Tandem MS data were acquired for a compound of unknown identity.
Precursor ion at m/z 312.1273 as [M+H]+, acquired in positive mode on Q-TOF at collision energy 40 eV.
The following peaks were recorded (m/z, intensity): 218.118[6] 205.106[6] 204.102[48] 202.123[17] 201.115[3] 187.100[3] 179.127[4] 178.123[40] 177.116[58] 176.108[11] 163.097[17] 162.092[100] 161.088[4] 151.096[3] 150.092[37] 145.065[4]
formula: C15H21NO4S
smiles: COc1ccc(C)c2c1N(C(=O)C(C)S(C)(=O)=O)CCC2
